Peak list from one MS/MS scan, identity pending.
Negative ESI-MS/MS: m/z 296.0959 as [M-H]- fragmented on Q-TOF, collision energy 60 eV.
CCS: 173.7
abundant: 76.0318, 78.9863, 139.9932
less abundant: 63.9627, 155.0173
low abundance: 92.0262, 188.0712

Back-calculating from [M-H]-, 296.0959 + 1.0073 yields a neutral mass of 297.1032 Da.
Got 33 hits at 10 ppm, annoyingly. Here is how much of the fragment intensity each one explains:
C14H19NO4S -1.0 ppm, 100%
C8H20N5O3PS +2.5 ppm, 100%
C11H20FNO5S -4.9 ppm, 100%
C12H18F3NO2S +7.2 ppm, 100%
C10H15N7O2S +8.0 ppm, 100%
The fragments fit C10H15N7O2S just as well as C14H19NO4S, but the true formula is C14H19NO4S (-1.0 ppm, RDBE 6).
Observed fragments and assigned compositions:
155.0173 C7H7O2S-, loss of C7H11NO2
139.9932 C6H4O2S-, loss of C8H14NO2
92.0262 C6H4O-, loss of C8H14NO3S
78.9863 CH3O2S-, loss of C13H15NO2
76.0318 C6H4-, loss of C8H14NO4S
63.9627 O2S-, loss of C14H18NO2
Pieces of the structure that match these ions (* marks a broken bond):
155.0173 *c1ccc(S(C)(=O)=O)cc1
139.9932 *c1ccc(S(*)(=O)=O)cc1
78.9863 *S(C)(=O)=O
76.0318 *c1ccc(*)cc1
All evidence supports C14H19NO4S with the connectivity CC1(C)OCCC1NC(=O)c1ccc(S(C)(=O)=O)cc1.
